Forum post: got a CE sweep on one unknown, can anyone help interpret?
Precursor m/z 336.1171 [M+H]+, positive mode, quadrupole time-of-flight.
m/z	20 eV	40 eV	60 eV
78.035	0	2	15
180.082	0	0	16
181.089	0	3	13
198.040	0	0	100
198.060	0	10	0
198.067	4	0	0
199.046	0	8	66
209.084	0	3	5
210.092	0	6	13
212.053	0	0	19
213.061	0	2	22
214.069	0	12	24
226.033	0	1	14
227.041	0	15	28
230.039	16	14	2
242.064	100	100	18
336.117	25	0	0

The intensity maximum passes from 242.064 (C14H12NOS+) at low energy to 198.040 (C12H8NS+) at high energy.
1. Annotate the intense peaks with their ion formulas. 242.064 C14H12NOS+; 230.039 C11H8N3OS+; 227.041 C13H9NOS+; 226.033 C13H8NOS+; 214.069 C13H12NS+; 213.061 C13H11NS+; 212.053 C13H10NS+; 199.046 C12H9NS+
2. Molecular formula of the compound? C19H17N3OS
3. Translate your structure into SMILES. Cc1ccc(Sc2ncccc2C(=O)Nc2ccccn2)cc1C
